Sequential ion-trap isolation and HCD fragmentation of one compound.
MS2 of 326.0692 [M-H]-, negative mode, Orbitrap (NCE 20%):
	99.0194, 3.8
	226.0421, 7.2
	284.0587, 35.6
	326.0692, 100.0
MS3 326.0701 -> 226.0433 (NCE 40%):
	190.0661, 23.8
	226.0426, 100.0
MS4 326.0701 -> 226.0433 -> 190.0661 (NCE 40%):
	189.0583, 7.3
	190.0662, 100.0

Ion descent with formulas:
C17H13ClN3O2- -(C3H4N2O2)-> C14H9ClN- -(ClH)-> C14H8N-
Formula	C17H14ClN3O2
Smiles	CC(=O)NNC(=O)c1[nH]c2ccc(Cl)cc2c1-c1ccccc1
